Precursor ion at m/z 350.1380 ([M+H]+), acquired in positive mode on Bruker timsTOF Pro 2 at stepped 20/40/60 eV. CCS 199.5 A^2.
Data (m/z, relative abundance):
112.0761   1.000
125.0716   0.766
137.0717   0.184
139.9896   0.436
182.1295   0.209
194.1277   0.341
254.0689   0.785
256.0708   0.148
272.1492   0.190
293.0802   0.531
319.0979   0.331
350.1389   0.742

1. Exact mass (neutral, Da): 349.1306
2. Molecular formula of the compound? C16H20ClN5O2
3. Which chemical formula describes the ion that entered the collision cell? C16H21ClN5O2+
4. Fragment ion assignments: 254.0689 C11H13ClN3O2+; 125.0716 C6H9N2O+; 112.0761 C6H10NO+
5. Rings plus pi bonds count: 9
6. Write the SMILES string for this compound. CN1CCOC(CNC(=O)c2ccncc2Cl)C1c1ccnn1C
